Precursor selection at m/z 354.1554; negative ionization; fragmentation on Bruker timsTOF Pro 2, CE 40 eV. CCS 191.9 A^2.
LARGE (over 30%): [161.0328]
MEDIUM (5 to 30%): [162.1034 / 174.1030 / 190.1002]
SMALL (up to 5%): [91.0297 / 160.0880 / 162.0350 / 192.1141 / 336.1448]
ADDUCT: [M-H]-
NEUTRAL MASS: 355.1620
CANDIDATE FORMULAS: C16H20F3N5O (+1.9 ppm), C14H25N7S2 (+3.9 ppm), C16H26ClN5S (+8.3 ppm), C14H28ClFN3O2P (+9.9 ppm); 47 CHNOPSFCl formulas within 10 ppm
FORMULA: C16H20F3N5O
SMILES: C(C)c1nnc(C2CC(O)C(CNc3cccc(C(F)(F)F)n3)C2)[nH]1
